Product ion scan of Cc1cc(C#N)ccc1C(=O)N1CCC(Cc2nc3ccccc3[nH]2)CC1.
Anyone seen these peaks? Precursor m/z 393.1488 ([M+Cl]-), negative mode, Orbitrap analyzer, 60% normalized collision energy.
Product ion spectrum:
> 30 %: 41.9981 [CNO-] 130.0531 [C8H6N2-] 185.1077 [C12H13N2-] 197.1079 [C13H13N2-]
5–30 %: 116.0501 [C8H6N-] 119.0244 131.0609 [C8H7N2-] 159.0556 [C9H7N2O-] 162.0434 170.0844 [C11H10N2-] 195.0919 [C13H11N2-]
